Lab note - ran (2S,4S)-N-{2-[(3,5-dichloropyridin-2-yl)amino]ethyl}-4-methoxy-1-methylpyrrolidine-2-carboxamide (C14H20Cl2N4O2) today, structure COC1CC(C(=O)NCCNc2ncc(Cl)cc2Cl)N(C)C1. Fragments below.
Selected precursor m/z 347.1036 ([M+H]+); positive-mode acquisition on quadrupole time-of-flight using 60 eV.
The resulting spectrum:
|M/Z|rel_int [%]|Annotation|
|---:|---:|---:|
|82.0658|100|C5H8N+|
|114.0918|13|C6H12NO+|
|67.0425|5|C4H5N+|
|80.0500|3|C5H6N+|
CCS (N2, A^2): 177.9
